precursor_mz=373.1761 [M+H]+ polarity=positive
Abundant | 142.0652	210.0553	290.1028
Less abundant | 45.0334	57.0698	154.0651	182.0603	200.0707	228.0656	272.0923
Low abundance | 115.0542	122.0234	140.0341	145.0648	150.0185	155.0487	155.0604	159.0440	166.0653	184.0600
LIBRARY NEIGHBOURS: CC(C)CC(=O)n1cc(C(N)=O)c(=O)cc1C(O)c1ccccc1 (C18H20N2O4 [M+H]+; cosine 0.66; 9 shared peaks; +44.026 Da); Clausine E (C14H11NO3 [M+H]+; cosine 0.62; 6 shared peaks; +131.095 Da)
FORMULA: C20H24N2O5
DIAGNOSTIC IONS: 57.0698 = butyl cation
GROUPS: carboxylic acid; amide; alcohol; benzene ring; pyridine
SMILES: OC(=O)c1cn(CCNC(=O)CC(C)C)c(C(O)c2ccccc2)cc1=O
NAME: 3-Pyridinecarboxylic acid, 1,4-dihydro-6-(hydroxyphenylmethyl)-1-[2-[(3-methyl-1-oxobutyl)amino]ethyl]-4-oxo-
INSTRUMENT: Orbitrap ID-X
COLLISION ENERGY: NCE 60
